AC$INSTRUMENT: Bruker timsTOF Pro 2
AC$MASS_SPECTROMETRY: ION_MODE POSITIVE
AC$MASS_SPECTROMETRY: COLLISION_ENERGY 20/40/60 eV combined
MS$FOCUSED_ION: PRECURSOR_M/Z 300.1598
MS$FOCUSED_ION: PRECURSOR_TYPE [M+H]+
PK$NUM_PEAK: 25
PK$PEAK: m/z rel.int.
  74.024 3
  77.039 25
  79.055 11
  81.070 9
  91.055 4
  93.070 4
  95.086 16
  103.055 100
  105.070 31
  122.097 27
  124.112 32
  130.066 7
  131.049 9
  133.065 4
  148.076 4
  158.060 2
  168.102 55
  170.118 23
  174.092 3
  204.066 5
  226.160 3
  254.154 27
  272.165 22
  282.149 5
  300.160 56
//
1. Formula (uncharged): C18H21NO3
2. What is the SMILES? O=C(O)C1CC2CCCCC2N1C(=O)C1Cc2ccccc21
3. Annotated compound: 1-{bicyclo[4.2.0]octa-1,3,5-triene-7-carbonyl}-octahydro-1H-indole-2-carboxylic acid
